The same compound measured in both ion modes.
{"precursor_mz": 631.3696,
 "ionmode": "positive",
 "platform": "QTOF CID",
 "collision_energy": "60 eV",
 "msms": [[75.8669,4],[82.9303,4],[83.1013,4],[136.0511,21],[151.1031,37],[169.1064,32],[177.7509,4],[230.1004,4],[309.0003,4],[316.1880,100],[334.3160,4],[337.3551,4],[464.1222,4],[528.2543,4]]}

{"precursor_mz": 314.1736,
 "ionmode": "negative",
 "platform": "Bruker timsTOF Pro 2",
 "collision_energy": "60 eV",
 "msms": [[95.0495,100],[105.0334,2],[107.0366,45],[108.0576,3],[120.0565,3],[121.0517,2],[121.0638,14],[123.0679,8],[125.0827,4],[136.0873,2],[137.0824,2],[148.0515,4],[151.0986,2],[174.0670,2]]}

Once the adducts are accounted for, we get 315.1812 from 631.3696 as [2M+H]+, 315.1809 from 314.1736 as [M-H]-.
Formula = C15H21N7O
Fragments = from the [M-H]- precursor, 148.0515 C7H6N3O-; 125.0827 C5H9N4-; 123.0679 C5H7N4-; 107.0366 C4H3N4-
Smiles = c1(C)nnc2n1CC(C(=O)Nc1ccc(N(C)C)nc1)N(C)C2
